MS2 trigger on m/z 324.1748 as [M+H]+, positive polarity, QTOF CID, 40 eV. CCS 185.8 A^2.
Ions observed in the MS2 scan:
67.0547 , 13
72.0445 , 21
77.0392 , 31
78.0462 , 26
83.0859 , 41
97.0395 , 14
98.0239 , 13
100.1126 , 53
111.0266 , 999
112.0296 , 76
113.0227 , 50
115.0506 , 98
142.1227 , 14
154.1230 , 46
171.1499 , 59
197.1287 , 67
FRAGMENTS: 197.1287 C10H17N2O2+; 171.1499 C9H19N2O+; 115.0506 C4H7N2O2+; 111.0266 C6H7S+; 100.1126 C6H14N+
FORMULA: C16H25N3O2S
SMILES: O=C(CCNC(=O)NCc1ccc(C)s1)NC1CCCCC1
